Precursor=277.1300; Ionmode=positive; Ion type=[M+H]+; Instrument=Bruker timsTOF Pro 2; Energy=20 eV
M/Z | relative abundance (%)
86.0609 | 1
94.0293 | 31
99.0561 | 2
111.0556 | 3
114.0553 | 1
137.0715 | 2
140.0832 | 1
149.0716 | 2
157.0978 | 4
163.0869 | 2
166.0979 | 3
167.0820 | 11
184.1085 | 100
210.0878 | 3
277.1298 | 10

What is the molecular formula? C13H16N4O3. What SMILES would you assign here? Cn1cc(OC2COCC2NC(=O)c2ccc[nH]2)cn1. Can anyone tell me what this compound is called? N-[(3S,4S)-4-[(1-methyl-1H-pyrazol-4-yl)oxy]oxolan-3-yl]-1H-pyrrole-2-carboxamide.
